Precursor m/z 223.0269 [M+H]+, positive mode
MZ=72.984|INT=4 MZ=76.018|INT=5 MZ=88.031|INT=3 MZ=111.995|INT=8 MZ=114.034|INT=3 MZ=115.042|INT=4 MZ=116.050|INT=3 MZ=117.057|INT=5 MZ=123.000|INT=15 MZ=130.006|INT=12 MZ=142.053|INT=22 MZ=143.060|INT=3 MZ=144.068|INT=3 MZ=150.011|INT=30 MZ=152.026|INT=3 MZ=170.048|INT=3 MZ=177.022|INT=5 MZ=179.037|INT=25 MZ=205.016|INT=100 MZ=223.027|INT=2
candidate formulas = C10H7ClN2O2 (+0.1 ppm), C9H7N2O3P (+0.9 ppm), C5H4F2N4O4 (-2.0 ppm), C8H3FN4O3 (+3.2 ppm), C5H10ClF3N2S (-4.1 ppm); 10 CHNOPSFCl formulas within 5 ppm
formula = C10H7ClN2O2
fragments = 205.016 C10H6ClN2O+; 179.037 C9H8ClN2+; 142.053 C9H6N2+
smiles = O=C(O)c1cccn1-c1ncccc1Cl
instrument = Orbitrap ID-X, MSn scans merged into one pseudo-MS2
collision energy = NCE 15/20/40/60 merged
